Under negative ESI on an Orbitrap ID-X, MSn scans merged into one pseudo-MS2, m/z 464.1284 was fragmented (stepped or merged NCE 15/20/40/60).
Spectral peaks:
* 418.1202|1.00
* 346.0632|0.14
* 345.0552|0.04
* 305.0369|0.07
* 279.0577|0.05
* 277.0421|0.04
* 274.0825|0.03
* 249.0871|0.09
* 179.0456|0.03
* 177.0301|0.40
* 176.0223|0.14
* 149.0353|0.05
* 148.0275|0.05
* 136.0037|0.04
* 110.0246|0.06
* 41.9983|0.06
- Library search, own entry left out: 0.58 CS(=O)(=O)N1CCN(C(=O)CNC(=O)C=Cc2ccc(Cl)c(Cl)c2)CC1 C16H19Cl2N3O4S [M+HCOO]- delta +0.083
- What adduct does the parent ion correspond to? [M+HCOO]-
- Exact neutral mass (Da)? 419.1293
- Candidate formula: C20H19F2N3O5
- Interpreted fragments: 418.1202 C20H18F2N3O5-; 249.0871 C12H13N2O4-; 177.0301 C8H5N2O3-; 110.0246 C5H4NO2-; 41.9983 CNO-
- What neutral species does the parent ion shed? CH2O2 (formic acid from the adduct) to 418.1202
- Substructure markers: 41.9983 = cyanate
- Class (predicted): Pyridinecarboxylic acids and derivatives
- Top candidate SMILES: CC1CCOC2Cn3cc(C(=O)NCc4ccc(F)cc4F)c(=O)c(O)c3C(=O)N12
- What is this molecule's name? Dolutegravir
